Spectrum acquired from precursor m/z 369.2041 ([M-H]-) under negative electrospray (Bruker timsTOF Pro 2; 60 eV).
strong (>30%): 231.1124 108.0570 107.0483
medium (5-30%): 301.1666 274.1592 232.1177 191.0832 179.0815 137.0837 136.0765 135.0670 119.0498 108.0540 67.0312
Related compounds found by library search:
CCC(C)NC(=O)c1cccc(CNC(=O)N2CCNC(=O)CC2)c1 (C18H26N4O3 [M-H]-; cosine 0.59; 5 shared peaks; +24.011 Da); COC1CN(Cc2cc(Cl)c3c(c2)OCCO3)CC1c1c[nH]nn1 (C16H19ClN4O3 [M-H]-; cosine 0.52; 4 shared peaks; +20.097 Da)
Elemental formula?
C19H26N6O2
Double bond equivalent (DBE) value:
10
List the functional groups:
amide, tertiary amine, pyridine, pyrrolidine, pyrimidine
Structural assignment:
CC(C)c1cc(C(=O)N2CCC(N(C)Cc3nccc(N)n3)C2)cc(O)n1
